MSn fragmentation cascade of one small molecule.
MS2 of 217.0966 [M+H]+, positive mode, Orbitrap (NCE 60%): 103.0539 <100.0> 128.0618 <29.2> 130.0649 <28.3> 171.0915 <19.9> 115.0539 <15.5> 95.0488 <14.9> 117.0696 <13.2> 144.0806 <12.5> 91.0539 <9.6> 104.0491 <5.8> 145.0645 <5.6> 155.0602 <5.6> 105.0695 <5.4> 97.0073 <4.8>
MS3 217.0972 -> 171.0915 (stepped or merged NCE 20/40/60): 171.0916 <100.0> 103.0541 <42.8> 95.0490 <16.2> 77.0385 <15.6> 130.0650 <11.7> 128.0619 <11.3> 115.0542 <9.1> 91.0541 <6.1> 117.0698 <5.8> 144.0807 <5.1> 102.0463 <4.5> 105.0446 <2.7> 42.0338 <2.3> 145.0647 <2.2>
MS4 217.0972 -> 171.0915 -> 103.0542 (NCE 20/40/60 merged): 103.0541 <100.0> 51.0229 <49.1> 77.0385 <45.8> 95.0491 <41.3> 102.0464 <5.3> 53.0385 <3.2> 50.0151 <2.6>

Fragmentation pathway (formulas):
C12H13N2O2+ -(CH2O2)-> C11H11N2+
Identify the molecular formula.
C12H12N2O2
Top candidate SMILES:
c1(-c2cn(CC(=O)O)nc2C)ccccc1
